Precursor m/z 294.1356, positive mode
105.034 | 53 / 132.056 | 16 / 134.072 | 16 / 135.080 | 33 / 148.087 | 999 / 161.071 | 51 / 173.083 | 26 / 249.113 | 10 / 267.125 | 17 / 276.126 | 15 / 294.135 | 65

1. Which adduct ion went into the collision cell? [M+H]+
2. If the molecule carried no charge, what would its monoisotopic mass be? 293.1277
3. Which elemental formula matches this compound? C16H15N5O
4. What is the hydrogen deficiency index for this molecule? 12
5. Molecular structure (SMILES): n1cnc2c(c1)CCN(Cc1noc(-c3ccccc3)n1)C2
6. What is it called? 5-phenyl-3-({5H,6H,7H,8H-pyrido[3,4-d]pyrimidin-7-yl}methyl)-1,2,4-oxadiazole
7. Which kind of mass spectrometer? Bruker timsTOF Pro 2
8. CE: 20 eV
9. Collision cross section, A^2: 172.3
